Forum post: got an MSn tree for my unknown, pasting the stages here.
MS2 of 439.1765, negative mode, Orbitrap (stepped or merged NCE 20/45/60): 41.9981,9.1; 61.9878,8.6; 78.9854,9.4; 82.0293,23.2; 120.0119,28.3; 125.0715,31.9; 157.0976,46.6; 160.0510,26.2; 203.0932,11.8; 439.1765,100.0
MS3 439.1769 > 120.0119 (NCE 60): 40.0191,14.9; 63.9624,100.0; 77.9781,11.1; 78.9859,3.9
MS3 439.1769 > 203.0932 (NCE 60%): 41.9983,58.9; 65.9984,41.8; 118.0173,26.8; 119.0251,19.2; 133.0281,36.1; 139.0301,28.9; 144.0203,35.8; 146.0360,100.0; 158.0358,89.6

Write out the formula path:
C18H27N6O5S- -(C15H21N5O3)-> C3H6NO2S-
Which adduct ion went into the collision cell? [M-H]-
What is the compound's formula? C18H28N6O5S
Structure, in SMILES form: COCCN1CCN(C(=O)Nc2ccc(N3CCN(S(C)(=O)=O)CC3)nc2)CC1=O
